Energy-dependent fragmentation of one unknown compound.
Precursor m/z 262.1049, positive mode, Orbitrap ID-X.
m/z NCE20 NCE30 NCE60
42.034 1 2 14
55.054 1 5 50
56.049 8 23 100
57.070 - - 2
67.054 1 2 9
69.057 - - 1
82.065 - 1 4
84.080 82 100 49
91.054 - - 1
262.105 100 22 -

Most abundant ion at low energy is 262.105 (C12H15F3NO2+); at high energy it is 56.049 (C3H6N+).
What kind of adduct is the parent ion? [M+H]+
Annotate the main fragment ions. 84.080 C5H10N+; 56.049 C3H6N+; 55.054 C4H7+; 42.034 C2H4N+
Best-fit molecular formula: C12H14F3NO2
Structure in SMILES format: FC(F)(F)Oc1ccc(OC2CCNCC2)cc1
